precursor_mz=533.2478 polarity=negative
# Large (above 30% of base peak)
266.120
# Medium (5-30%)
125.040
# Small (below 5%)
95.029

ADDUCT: [2M-H]-
NEUTRAL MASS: 267.1271
FORMULA: C14H18FNO3
SMILES: Fc1ccc(C2CN(CCC(=O)O)CC(C)O2)cc1
INSTRUMENT: Bruker timsTOF Pro 2
COLLISION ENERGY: 20/40/60 eV combined
CCS: 222.2
